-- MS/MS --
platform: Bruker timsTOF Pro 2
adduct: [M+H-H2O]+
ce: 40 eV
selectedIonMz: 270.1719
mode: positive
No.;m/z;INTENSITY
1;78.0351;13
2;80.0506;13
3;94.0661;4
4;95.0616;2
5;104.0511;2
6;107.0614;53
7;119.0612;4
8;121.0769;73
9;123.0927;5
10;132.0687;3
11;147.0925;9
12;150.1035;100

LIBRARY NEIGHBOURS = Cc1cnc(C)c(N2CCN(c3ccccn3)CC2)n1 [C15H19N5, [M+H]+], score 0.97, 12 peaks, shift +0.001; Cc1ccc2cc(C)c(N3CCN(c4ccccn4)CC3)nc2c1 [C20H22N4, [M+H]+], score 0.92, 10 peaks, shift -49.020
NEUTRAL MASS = 287.1746
FORMULA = C15H21N5O
PRECURSOR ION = C15H20N5+
FRAGMENTS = 150.1035 C8H12N3+, 121.0769 C7H9N2+, 107.0614 C6H7N2+, 80.0506 C5H6N+, 78.0351 C5H4N+
SMILES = CCn1cc(C2OCCC2CNc2ncc(C)cn2)cn1
